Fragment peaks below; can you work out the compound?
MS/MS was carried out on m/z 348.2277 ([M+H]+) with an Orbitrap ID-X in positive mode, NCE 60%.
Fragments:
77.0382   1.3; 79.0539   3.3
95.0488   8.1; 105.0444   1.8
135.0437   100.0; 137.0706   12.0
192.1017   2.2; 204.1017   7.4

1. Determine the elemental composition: C19H29N3O3
2. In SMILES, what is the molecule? CCN(CC)C(=O)CN1CCCN(C(=O)c2ccccc2OC)CC1
